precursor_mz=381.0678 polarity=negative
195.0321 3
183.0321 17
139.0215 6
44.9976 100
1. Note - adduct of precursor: [M+HCOO]-
2. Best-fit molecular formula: C16H17ClN2O2S
3. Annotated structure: C(CNC(=O)NCc1ccc(Cl)cc1)c1ccc(C(C)=O)s1
4. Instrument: Orbitrap ID-X
5. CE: 20% (normalized)
